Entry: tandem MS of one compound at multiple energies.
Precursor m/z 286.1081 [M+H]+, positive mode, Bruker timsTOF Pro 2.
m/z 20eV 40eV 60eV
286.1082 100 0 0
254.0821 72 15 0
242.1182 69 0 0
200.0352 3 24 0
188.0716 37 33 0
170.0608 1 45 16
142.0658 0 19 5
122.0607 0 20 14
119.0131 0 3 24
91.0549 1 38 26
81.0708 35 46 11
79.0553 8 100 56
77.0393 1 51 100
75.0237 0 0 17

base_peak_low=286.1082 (C16H16NO4+); base_peak_high=77.0393 (C6H5+)
Proposed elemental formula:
C16H15NO4
Identify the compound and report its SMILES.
COC(=O)c1ccc(N2C(=O)C3CC=CCC3C2=O)cc1
